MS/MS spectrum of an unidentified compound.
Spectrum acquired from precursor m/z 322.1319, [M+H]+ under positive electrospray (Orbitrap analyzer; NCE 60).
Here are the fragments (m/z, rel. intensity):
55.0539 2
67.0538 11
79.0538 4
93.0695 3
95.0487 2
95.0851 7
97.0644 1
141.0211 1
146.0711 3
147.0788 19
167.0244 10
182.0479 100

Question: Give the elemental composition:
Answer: C16H20ClN3O2
Question: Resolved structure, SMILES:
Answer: Cn1c(NC(=O)CCC2CCOCC2)nc2c(Cl)cccc21
